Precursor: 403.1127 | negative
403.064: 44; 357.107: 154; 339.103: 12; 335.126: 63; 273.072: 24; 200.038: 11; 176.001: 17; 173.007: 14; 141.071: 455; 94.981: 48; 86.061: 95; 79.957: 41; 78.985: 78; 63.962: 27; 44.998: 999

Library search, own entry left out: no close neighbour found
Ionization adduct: [M+HCOO]-
Which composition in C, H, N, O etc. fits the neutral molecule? C22H18N2OS
Determine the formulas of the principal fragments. 357.107 C22H17N2OS-; 141.071 C11H9-; 79.957 O3S-
Observed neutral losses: CH2O2 (formic acid from the adduct) to 357.107
Hydrogen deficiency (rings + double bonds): 15
Proposed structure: O=C(Cc1cccc2ccccc12)NCc1cncc(-c2ccsc2)c1
MS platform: Orbitrap ID-X, MSn scans merged into one pseudo-MS2
Which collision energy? stepped or merged NCE 15/20/40/60
